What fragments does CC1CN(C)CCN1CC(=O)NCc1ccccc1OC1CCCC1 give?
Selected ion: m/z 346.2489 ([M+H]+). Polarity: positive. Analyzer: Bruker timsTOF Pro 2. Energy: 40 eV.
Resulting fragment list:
'70.065': 16 = C4H8N+; '77.039': 4 = C6H5+; '79.055': 4 = C6H7+; '84.081': 15 = C5H10N+; '97.076': 3 = C5H9N2+;
'107.049': 63 = C7H7O+; '112.100': 53 = C6H12N2+; '127.123': 100 = C7H15N2+
CCS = 188.3
